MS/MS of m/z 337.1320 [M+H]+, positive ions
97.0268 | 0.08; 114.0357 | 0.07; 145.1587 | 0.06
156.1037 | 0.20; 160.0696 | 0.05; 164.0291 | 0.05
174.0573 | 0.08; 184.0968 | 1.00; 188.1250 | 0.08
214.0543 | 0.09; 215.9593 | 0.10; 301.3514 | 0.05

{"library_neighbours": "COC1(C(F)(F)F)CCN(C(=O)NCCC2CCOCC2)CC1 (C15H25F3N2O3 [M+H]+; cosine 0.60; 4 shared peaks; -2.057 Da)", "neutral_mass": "336.1241", "candidate_formulas": "C12H18F2N4O5 (+0.6 ppm), C17H21ClN2O3 (+1.9 ppm), C15H17F5N2O (-4.1 ppm), C12H21FN4O4S (-6.0 ppm); 66 CHNOPSFCl formulas within 10 ppm", "formula": "C17H21ClN2O3", "precursor_ion": "C17H22ClN2O3+", "fragments": "184.0968 C9H14NO3+; 156.1037 C8H14NO2+; 97.0268 C5H5O2+", "groups": "amide; lactam; methoxy; benzene ring; aryl chloride", "smiles": "COC1CCCCN(CC(=O)N2Cc3ccc(Cl)cc3C2)C1=O", "name": "1-[2-(5-chloro-2,3-dihydro-1H-isoindol-2-yl)-2-oxoethyl]-3-methoxyazepan-2-one", "instrument": "Bruker timsTOF Pro 2", "collision_energy": "stepped 20/40/60 eV", "ccs": "260.6"}
